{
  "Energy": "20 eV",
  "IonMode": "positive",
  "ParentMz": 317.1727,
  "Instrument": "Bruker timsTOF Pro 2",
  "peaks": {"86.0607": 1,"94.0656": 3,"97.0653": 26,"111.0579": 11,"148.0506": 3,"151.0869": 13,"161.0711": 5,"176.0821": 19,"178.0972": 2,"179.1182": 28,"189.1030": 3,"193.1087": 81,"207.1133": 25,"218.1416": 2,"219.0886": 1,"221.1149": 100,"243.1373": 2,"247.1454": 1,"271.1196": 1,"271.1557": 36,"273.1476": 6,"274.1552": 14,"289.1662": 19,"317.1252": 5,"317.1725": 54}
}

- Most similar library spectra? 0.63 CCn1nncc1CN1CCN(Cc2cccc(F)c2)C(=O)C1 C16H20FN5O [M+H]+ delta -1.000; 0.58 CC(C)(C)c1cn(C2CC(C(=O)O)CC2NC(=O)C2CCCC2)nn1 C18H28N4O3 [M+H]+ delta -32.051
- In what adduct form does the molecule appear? [M+H]+
- Anyone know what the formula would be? C15H20N6O2
- Which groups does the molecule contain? amide; pyridine
- Report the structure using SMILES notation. CC1(C)CC1C(=O)Nc1ncccc1OCCCc1nn[nH]n1
